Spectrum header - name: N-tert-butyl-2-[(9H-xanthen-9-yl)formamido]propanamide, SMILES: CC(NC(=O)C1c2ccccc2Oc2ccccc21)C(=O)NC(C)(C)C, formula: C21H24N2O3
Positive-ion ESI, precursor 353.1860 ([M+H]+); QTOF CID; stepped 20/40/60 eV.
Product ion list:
181.066 | 100 = C13H9O+ / 252.102 | 9 = C16H14NO2+ / 280.097 | 7 = C17H14NO3+
